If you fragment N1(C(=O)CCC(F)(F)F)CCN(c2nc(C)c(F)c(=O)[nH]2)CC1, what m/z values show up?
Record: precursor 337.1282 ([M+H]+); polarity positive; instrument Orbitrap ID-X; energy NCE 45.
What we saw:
>30%: 170.072,213.115 | 5-30%: 77.020,125.021,168.063 | <5%: 70.065,194.078,337.128
